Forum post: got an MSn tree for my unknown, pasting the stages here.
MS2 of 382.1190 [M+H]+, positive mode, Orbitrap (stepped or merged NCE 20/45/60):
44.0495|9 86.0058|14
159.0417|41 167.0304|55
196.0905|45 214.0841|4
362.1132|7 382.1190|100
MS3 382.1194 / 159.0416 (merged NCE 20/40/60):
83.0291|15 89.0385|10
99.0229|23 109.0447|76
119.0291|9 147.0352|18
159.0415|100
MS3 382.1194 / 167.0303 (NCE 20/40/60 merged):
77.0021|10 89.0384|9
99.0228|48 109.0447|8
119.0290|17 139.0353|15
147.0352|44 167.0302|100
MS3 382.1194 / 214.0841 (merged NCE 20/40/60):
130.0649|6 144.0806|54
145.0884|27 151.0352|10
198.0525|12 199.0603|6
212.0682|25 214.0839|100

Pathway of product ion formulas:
C18H19F3N3OS+, minus C10H13N3OS gives C8H6F3+
C18H19F3N3OS+, minus C9H14FN3S gives C9H5F2O+
C18H19F3N3OS+, minus C7H8N2OS gives C11H11F3N+
Based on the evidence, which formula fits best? C18H18F3N3OS
Molecule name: 1-[5-(1,3-thiazol-2-yl)-octahydropyrrolo[3,4-c]pyrrol-2-yl]-2-[4-(trifluoromethyl)phenyl]ethan-1-one
SMILES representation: O=C(Cc1ccc(C(F)(F)F)cc1)N1CC2CN(c3nccs3)CC2C1
